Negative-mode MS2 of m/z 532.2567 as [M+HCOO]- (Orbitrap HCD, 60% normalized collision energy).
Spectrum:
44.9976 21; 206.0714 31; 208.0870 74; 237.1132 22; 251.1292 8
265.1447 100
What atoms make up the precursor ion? C29H34N5O5-. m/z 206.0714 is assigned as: C13H8N3-. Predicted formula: C28H33N5O3. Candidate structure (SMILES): CCN(CC)c1ncnc2c(-c3ccccc3)cn(CC(=O)NCCc3ccc(OC)c(OC)c3)c12.
